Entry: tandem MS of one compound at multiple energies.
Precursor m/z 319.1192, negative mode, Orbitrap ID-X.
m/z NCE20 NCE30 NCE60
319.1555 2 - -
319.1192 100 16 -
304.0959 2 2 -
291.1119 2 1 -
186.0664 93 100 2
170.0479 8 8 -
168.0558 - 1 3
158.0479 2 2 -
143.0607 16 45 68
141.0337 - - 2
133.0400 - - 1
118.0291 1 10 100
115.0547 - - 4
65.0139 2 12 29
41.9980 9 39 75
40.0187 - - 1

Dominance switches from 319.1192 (C18H15N4O2-) to 118.0291 (C7H4NO-) across the collision energy range.
Precursor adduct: [M-H]-. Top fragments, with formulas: 186.0664 C10H8N3O-, 143.0607 C9H7N2-, 118.0291 C7H4NO-, 65.0139 C3HN2-, 41.9980 CNO-. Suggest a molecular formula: C18H16N4O2. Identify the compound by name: 5-Phenyl-2H-pyrazole-3-carboxylic acid (4-methoxy-benzylidene)-hydrazide. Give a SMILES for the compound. COc1ccc(C=NNC(=O)c2cc(-c3ccccc3)n[nH]2)cc1.
